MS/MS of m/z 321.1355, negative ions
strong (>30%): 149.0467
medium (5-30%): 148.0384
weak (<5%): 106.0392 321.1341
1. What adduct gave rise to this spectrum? [M-H]-
2. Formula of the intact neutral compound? C18H18N4O2
3. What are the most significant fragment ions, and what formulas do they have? 149.0467 C6H5N4O-
4. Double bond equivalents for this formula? 12
5. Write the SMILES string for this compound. NC(=O)c1c[nH]c(-c2noc(C3CCc4ccccc4CC3)n2)c1
6. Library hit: 5-(5-{6,7,8,9-tetrahydro-5H-benzo[7]annulen-7-yl}-1,2,4-oxadiazol-3-yl)-1H-pyrrole-3-carboxamide
7. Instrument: Bruker timsTOF Pro 2
8. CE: 20 eV
9. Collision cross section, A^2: 270.0
